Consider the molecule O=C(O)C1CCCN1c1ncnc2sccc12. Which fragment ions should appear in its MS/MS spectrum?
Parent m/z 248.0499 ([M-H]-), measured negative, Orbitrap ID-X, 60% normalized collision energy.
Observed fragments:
-----
[149.0176] 1000
[135.0021] 561
[176.0284] 392
[107.9913] 276
[150.0129] 121
[81.9756] 34
[40.0191] 24
[57.9756] 22
-----
